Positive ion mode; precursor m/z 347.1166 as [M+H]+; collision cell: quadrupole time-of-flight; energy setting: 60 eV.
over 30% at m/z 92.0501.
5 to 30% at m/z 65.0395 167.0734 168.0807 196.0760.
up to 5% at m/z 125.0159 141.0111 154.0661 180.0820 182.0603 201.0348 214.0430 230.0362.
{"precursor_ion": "C18H20ClN2O3+", "formula": "C18H19ClN2O3", "name": "1-({5-chloro-2-[(pyridin-3-yl)methoxy]phenyl}methyl)pyrrolidine-2-carboxylic acid", "smiles": "O=C(O)C1CCCN1Cc1cc(Cl)ccc1OCc1cccnc1"}
